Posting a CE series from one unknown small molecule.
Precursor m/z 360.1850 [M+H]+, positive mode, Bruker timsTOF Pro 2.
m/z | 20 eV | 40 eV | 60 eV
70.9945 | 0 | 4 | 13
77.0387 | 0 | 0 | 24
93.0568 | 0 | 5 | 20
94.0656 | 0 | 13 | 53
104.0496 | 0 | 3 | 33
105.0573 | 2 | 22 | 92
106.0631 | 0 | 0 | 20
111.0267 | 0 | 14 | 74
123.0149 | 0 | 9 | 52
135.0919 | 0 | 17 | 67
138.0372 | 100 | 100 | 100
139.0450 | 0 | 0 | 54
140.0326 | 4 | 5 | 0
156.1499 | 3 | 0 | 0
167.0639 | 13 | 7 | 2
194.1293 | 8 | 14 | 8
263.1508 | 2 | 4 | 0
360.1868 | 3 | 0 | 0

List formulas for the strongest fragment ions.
194.1293 C10H16N3O+; 167.0639 C8H11N2S+; 139.0450 C7H9NS+; 138.0372 C7H8NS+; 135.0919 C8H11N2+; 123.0149 C6H5NS+; 105.0573 C7H7N+; 104.0496 C7H6N+
Empirical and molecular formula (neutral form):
C18H25N5OS
What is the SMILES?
Cc1c(C2C(CNCc3cnc(C4CC4)s3)CC(=O)N2C)cnn1C
